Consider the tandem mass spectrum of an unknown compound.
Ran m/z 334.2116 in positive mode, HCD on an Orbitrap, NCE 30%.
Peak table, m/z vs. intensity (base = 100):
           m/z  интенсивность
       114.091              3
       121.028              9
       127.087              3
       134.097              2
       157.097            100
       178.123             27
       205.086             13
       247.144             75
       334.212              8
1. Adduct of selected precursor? [M+H]+
2. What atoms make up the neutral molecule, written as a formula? C18H27N3O3
3. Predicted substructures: tertiary amine; urea; benzene ring; morpholine
4. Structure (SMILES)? C(=O)(NCCN1CCOCC1)N1CCCOC(c2ccccc2)C1
